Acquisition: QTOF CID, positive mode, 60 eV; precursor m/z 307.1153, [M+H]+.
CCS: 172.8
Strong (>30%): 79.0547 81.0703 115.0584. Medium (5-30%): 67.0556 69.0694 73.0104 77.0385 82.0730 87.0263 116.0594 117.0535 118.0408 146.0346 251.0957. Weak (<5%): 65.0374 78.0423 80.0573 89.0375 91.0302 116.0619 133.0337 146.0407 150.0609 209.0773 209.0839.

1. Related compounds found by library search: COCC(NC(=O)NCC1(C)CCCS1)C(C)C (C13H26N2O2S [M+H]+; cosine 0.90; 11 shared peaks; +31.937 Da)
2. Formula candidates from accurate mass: C12H14N6O4 (+1.2 ppm), C12H22N2O3S2 (+2.7 ppm), C13H10N10 (-3.2 ppm), C9H18ClF3N4O2 (+3.2 ppm), C11H19ClN4O4 (-4.8 ppm); 47 CHNOPSFCl formulas within 10 ppm
3. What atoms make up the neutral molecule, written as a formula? C12H22N2O3S2
4. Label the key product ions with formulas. 115.0584 C6H11S+; 91.0302 C5H3N2+; 87.0263 C4H7S+; 81.0703 C6H9+; 79.0547 C6H7+; 73.0104 C3H5S+; 69.0694 C5H9+; 67.0556 C5H7+
5. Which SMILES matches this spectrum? CC1(CNC(=O)NC2CCCS(=O)(=O)C2)CCCS1
6. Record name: 1-(1,1-dioxo-1lambda6-thian-3-yl)-3-[(2-methylthiolan-2-yl)methyl]urea
